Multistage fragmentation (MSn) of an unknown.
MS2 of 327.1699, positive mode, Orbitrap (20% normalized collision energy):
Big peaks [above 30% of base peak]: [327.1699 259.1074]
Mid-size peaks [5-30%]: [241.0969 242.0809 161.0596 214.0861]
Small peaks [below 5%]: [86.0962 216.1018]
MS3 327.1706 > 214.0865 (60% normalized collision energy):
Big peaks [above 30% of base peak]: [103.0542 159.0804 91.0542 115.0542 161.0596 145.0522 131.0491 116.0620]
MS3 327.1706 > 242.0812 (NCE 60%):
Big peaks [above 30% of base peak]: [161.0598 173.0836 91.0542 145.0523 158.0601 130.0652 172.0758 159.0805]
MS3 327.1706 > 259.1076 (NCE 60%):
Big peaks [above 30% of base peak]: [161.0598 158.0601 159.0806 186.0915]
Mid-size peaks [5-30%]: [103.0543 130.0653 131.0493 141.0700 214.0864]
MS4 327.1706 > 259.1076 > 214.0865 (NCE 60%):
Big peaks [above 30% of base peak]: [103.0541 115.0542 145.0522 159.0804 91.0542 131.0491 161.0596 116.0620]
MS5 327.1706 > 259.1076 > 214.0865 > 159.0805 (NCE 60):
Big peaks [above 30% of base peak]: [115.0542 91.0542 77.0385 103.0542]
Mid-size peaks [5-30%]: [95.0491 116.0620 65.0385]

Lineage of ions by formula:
C19H23N2O3+ -(C6H11NO)-> C13H12NO2+
C19H23N2O3+ -(C5H11N)-> C14H12NO3+
C19H23N2O3+ -(C5H8)-> C14H15N2O3+ -(CH3NO)-> C13H12NO2+ -(C2HNO)-> C11H11O+
Adduct	[M+H]+
Formula	C19H22N2O3
Smiles	CC1Cc2cc(-c3cc(CC(=O)NC4CCCC4)no3)ccc2O1
